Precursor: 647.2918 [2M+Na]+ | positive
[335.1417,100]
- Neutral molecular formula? C15H24N2O3S
- Ion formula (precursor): C30H48N4NaO6S2+
- Instrument: Bruker timsTOF Pro 2
- CE: 20/40/60 eV combined
- CCS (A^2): 261.2
